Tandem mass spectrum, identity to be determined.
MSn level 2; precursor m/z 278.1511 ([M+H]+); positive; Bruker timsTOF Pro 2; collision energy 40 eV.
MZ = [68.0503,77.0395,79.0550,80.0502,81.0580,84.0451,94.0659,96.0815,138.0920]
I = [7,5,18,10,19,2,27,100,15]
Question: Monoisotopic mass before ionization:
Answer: 277.1426
Question: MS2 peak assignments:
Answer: 138.0920 C8H12NO+; 96.0815 C6H10N+; 94.0659 C6H8N+; 81.0580 C5H7N+; 80.0502 C5H6N+
Question: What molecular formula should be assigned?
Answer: C14H19N3O3
Question: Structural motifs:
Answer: methoxy, pyrimidine
Question: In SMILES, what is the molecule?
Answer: COCc1cc(=O)n(Cc2ncc(C(C)(C)C)o2)cn1
Question: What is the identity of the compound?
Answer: 3-[(5-tert-butyl-1,3-oxazol-2-yl)methyl]-6-(methoxymethyl)-3,4-dihydropyrimidin-4-one
